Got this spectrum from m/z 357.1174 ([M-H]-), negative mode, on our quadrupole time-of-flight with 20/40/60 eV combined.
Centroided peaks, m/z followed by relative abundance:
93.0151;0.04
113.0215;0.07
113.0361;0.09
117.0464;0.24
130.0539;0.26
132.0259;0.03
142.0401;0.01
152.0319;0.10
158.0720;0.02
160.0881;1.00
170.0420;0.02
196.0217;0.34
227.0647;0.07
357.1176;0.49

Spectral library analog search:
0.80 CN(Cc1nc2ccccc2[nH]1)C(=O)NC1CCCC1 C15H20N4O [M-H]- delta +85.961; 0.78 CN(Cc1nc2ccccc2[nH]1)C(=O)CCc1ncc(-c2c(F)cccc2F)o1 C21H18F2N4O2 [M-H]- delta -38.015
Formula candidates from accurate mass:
C21H18N4S (-1.5 ppm), C18H16F2N4O2 (+1.5 ppm), C23H19ClN2 (+2.8 ppm); 93 CHNOPSFCl formulas within 10 ppm
Candidate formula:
C18H16F2N4O2
Main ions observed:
227.0647 C10H9F2N2O2-; 196.0217 C9H4F2NO2-; 160.0881 C9H10N3-; 152.0319 C8H4F2N-; 130.0539 C8H6N2-; 113.0361 C4H5N2O2-; 113.0215 C6H3F2-; 93.0151 C6H2F-
What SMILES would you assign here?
CN(Cc1nc2ccccc2[nH]1)C(=O)CNC(=O)c1cc(F)cc(F)c1
